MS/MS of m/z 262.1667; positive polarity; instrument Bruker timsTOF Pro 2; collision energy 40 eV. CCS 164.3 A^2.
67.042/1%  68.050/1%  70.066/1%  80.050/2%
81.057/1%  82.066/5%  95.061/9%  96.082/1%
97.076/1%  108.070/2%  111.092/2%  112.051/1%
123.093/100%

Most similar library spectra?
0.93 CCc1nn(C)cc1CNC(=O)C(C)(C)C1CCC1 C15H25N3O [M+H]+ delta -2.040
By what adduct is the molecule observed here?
[M+H]+
Molecular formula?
C13H19N5O
Structure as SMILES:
CCOc1cc(NCc2cn(C)nc2CC)ncn1
